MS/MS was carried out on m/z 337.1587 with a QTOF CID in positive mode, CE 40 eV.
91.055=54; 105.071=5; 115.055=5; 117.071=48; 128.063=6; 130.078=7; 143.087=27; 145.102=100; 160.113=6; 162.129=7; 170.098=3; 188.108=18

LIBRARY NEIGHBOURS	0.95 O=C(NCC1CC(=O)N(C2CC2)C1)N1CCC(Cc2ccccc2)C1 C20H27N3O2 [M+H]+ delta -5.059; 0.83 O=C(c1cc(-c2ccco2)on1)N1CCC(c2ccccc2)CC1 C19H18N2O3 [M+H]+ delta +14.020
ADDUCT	[M+H]+
NEUTRAL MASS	336.1508
FORMULA	C17H24N2O3S
FRAGMENTS	188.108 C12H14NO+, 145.102 C11H13+, 143.087 C11H11+, 117.071 C9H9+, 91.055 C7H7+
DIAGNOSTIC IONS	91.055 = benzyl/tropylium
SMILES	O=C(NCC1CCS(=O)(=O)C1)N1CCC(Cc2ccccc2)C1
